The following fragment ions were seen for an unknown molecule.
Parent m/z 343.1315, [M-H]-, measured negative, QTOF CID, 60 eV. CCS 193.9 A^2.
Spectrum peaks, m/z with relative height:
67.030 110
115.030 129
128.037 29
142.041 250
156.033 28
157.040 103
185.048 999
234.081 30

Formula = C19H16N6O
Smiles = O=C(Nc1cccc(-c2nnc[nH]2)c1)c1cccc(Cn2ccnc2)c1
Name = 3-[(1H-imidazol-1-yl)methyl]-N-[3-(4H-1,2,4-triazol-3-yl)phenyl]benzamide
